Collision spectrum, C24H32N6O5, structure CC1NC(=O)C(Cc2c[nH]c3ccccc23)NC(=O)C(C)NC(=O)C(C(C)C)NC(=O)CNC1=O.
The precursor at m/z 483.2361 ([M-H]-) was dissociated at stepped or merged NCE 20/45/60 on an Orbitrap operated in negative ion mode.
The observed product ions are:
225.135	999
354.177	824	C15H24N5O5-
243.145	820
483.236	798	C24H31N6O5-
197.103	510
215.114	289
127.051	269
201.098	258
